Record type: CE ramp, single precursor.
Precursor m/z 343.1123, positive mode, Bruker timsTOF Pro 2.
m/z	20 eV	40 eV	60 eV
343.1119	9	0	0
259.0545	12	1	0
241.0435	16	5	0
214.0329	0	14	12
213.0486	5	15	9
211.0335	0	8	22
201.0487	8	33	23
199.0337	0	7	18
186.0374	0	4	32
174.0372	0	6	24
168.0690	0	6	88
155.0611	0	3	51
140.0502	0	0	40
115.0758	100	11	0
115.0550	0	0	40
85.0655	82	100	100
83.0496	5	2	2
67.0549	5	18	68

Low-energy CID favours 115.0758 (C6H11O2+), whereas high-energy CID favours 85.0655 (C5H9O+).
1. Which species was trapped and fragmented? [M+H]+
2. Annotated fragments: 259.0545 C13H11N2O2S+; 241.0435 C13H9N2OS+; 214.0329 C12H8NOS+; 213.0486 C12H9N2S+; 211.0335 C12H7N2S+; 201.0487 C11H9N2S+; 199.0337 C11H7N2S+; 186.0374 C11H8NS+
3. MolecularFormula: C18H18N2O3S
4. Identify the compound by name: N-(3-cyano-5-phenylthiophen-2-yl)-2-[(oxolan-2-yl)methoxy]acetamide
5. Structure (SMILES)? N#Cc1cc(-c2ccccc2)sc1NC(=O)COCC1CCCO1
